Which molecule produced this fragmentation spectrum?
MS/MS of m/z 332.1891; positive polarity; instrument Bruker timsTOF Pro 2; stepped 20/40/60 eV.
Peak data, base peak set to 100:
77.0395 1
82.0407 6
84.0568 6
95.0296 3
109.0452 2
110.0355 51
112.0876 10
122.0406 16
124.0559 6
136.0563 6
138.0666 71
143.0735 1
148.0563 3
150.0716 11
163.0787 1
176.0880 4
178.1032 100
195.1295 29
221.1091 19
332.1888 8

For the [M+H]+ case the neutral comes to 332.1891 - 1.0073 = 331.1818 Da.
Considering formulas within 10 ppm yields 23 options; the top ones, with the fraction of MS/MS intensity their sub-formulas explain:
C14H23F2N5O2 -0.5 ppm, 93%
C17H22FN5O +3.0 ppm, 100%
C12H25N7O2S +8.4 ppm, 93%
Selected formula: C17H22FN5O (error +3.0 ppm, RDBE 9).
Main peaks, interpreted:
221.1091 C12H14FN2O+, loss of C5H9N3
195.1295 C11H16FN2+, loss of C6H7N3O
178.1032 C11H13FN+, loss of C6H10N4O
150.0716 C9H9FN+, loss of C8H14N4O
138.0666 C6H8N3O+, loss of C11H15FN2
136.0563 C8H7FN+, loss of C9H16N4O
122.0406 C7H5FN+, loss of C10H18N4O
112.0876 C5H10N3+, loss of C12H13FN2O
110.0355 C4H4N3O+, loss of C13H19FN2
This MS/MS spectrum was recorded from CCn1nccc1NC(=O)NC1CCCN(c2ccccc2F)C1, which has the formula C17H22FN5O.
The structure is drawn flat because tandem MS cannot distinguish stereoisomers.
